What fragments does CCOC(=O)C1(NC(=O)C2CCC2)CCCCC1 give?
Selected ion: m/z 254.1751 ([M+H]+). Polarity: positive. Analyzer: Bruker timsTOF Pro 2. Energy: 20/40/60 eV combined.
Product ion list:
BIG PEAKS (30-100%): 98.0966 180.1390. MID-SIZE PEAKS (5-30%): 172.1336 81.0699 208.1337. SMALL PEAKS (0-5%): 83.0491 155.1075 127.0753 79.0539 254.1768.
